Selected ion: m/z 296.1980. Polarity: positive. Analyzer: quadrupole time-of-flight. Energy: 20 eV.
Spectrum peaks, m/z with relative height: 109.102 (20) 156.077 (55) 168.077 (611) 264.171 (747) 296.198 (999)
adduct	[M+H]+
neutral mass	295.1896
precursor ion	C15H26N3O3+
fragments	264.171 C14H22N3O2+, 168.077 C7H10N3O2+, 156.077 C6H10N3O2+
neutral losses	CH4O (methanol) to 264.171
formula	C15H25N3O3
rdbe	5
groups	methoxy; pyrimidine
name	4,6-dimethoxy-N-[2-(4-methoxycyclohexyl)ethyl]pyrimidin-2-amine
smiles	COc1cc(OC)nc(NCCC2CCC(OC)CC2)n1
